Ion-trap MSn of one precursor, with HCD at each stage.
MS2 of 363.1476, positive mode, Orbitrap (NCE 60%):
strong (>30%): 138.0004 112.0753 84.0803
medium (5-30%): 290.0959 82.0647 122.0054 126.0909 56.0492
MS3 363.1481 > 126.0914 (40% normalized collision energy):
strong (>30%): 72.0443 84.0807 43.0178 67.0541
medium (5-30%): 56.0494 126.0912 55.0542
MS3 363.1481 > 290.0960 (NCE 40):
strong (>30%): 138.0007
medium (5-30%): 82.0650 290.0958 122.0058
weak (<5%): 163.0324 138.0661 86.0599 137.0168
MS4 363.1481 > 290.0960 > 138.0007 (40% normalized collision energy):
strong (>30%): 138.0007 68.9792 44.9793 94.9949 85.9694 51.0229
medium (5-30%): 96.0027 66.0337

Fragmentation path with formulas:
C17H23N4O3S+ -(C10H11N3O2S)-> C7H12NO+
C17H23N4O3S+ -(C3H7NO)-> C14H16N3O2S+ -(C8H12N2O)-> C6H4NOS+
Identify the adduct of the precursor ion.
[M+H]+
Formula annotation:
C17H22N4O3S
Common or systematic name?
N-({5-[5-(1-ACETYLPIPERIDIN-4-YL)-1,2,4-OXADIAZOL-3-YL]THIOPHEN-2-YL}METHYL)PROPANAMIDE
Proposed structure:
CCC(=O)NCc1ccc(-c2noc(C3CCN(C(C)=O)CC3)n2)s1
